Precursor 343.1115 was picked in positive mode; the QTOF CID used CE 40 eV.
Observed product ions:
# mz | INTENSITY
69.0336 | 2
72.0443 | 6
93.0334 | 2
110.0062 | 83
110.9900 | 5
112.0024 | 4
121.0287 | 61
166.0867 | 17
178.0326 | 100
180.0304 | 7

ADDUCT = [M+H]+
FORMULA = C18H18N2O3S
SMILES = Cc1oc(-c2ccsc2)nc1COc1ccc(C(=O)N(C)C)cc1
